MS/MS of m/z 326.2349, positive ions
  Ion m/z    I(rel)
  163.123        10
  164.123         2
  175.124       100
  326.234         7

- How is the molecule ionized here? [M+H]+
- Determine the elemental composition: C19H27N5
- Which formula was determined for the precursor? C19H28N5+
- Which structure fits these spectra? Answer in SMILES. Cc1ccc(CNc2nccc(C(C)(C)C)n2)c(N2CCCC2)n1
- Which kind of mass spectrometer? Bruker timsTOF Pro 2
- Energy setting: 20 eV
